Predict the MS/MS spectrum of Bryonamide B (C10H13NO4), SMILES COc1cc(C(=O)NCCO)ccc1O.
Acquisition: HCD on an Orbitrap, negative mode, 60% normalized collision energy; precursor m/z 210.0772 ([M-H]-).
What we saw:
41.998 31
108.021 86
122.024 17
137.047 38
164.034 100
165.042 38
178.050 17
195.053 70
